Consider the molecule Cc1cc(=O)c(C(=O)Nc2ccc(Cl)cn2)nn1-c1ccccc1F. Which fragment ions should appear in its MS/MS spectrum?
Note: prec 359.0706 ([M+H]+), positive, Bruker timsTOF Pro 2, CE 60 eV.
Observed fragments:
MID (5–30 %): 203.062 148.056 134.040 133.033 128.050 111.995 107.030
HIGH (> 30 %): 160.044
